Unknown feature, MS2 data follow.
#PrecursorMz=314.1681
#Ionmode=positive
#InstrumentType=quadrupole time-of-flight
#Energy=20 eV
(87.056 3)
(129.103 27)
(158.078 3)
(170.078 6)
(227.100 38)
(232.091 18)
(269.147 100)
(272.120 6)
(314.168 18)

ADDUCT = [M+H]+
NEUTRAL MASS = 313.1602
FORMULA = C15H21F2N3O2
GROUPS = amide; tertiary amine; benzene ring; aryl fluoride
SMILES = CC(C)N(CC(N)=O)CC(=O)NCCc1c(F)cccc1F
